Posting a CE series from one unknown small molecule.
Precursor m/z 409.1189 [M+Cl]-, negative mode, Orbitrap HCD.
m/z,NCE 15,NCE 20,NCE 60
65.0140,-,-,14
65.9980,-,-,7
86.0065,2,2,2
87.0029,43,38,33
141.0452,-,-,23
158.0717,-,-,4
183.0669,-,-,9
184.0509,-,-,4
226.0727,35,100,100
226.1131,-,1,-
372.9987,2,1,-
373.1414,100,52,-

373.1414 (C20H17N6O2-) dominates at low energy and 226.0727 (C11H8N5O-) at high energy.
- Can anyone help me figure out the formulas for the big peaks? 373.1414 C20H17N6O2-, 226.0727 C11H8N5O-, 65.0140 C3HN2-
- Which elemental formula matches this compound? C20H18N6O2
- Inferred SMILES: NC(=O)CC(Nc1nc2c(cnn2-c2ccccc2)c(=O)[nH]1)c1ccccc1
